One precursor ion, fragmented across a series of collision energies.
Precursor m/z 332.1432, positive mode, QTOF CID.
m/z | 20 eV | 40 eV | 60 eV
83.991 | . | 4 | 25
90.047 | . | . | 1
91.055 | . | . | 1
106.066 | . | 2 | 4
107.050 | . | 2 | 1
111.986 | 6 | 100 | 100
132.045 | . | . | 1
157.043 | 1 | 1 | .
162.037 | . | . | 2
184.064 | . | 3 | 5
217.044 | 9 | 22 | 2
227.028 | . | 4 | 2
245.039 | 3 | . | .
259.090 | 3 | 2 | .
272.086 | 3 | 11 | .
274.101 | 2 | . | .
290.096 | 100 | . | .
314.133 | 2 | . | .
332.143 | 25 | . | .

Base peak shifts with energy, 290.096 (C14H16N3O2S+) first, then 111.986 (C4H2NOS+) at the top of the ramp.
Adduct: [M+H]+
Formula: C17H21N3O2S
Smiles: CC(C)N(C(=O)c1cscn1)c1ccc(CC(=O)N(C)C)cc1
